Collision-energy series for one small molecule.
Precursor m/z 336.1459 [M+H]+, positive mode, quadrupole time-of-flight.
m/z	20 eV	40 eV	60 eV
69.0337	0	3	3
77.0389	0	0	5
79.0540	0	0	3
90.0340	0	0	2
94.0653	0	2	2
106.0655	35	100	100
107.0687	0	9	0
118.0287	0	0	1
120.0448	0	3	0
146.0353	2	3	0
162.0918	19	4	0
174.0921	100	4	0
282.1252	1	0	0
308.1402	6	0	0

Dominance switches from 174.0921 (C11H12NO+) to 106.0655 (C7H8N+) across the collision energy range.
Which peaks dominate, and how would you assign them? 174.0921 C11H12NO+; 162.0918 C10H12NO+; 106.0655 C7H8N+. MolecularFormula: C18H17N5O2. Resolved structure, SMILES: c1cc(C(=O)NCc2ccc(NC(=O)C3CC3)cc2)cc2nn[nH]c12. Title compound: N-[(4-cyclopropaneamidophenyl)methyl]-1H-1,2,3-benzotriazole-5-carboxamide.
